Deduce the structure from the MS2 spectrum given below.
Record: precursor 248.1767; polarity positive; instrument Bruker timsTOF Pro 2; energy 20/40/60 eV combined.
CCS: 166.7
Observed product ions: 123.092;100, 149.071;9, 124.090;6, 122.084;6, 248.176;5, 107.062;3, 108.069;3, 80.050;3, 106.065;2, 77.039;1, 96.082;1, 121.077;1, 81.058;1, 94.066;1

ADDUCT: [M+H]+
FORMULA: C14H21N3O
SMILES: CCC1(CNC(=O)Nc2c(C)cncc2C)CC1
NAME: 1-(3,5-dimethylpyridin-4-yl)-3-[(1-ethylcyclopropyl)methyl]urea
